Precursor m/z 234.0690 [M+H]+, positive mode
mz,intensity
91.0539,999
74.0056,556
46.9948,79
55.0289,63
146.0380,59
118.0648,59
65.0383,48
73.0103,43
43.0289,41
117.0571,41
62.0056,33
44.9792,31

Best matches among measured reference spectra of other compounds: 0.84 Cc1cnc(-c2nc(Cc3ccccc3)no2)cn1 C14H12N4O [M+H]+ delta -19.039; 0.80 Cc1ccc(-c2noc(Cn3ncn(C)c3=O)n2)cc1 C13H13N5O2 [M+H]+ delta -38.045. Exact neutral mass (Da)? 233.0623. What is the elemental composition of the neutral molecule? C11H11N3OS. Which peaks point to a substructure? 91.0539 = benzyl/tropylium. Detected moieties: thioether; benzene ring. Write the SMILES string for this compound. CSc1nc(=O)c(Cc2ccccc2)n[nH]1. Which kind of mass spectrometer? Orbitrap ID-X. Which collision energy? NCE 60%.
